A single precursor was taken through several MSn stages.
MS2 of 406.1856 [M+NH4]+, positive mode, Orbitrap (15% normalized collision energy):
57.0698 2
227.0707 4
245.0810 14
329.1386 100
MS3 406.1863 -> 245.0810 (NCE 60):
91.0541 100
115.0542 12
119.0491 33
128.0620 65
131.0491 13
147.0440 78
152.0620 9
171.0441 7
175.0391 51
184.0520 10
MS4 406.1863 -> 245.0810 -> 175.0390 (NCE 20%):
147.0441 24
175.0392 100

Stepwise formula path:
C21H28NO7+ -(C7H15NO3)-> C14H13O4+ -(C4H6O)-> C10H7O3+
{"formula": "C21H24O7", "class": "Phenylpropanoids and polyketides > Coumarins and derivatives > Pyranocoumarins", "name": "Visnadine", "smiles": "CCC(C)C(=O)OC1C(OC(C)=O)c2c(ccc3ccc(=O)oc23)OC1(C)C", "reported_from": "Ammi visnaga, Ferulopsis hystrix"}
